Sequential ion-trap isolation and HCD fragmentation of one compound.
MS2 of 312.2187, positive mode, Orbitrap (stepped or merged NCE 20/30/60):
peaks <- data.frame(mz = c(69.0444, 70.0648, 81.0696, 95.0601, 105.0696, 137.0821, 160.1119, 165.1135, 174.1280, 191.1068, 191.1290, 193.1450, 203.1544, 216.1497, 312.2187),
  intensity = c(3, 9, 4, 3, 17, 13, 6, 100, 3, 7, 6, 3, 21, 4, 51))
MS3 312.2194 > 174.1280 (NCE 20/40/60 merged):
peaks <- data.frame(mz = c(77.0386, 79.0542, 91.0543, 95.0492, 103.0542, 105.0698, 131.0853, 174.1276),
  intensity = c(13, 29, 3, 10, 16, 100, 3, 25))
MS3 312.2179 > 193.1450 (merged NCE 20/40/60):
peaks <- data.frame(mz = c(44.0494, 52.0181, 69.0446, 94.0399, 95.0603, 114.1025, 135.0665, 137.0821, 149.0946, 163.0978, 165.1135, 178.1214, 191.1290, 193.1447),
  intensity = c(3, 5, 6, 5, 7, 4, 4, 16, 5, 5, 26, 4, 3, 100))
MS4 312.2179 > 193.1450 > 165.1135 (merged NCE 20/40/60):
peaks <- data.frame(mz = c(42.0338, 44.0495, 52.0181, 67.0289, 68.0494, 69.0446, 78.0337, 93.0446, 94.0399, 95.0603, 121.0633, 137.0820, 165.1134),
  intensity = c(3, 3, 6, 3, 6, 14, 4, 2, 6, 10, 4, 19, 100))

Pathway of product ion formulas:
C18H26N5+ -(C6H10N4)-> C12H16N+
C18H26N5+ -(C8H9N)-> C10H17N4+ -(C2H4)-> C8H13N4+
- Precursor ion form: [M+H]+
- Chemical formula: C18H25N5
- Structure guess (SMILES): N1(c2nccc(NCC)n2)CCN(CCc2ccccc2)CC1
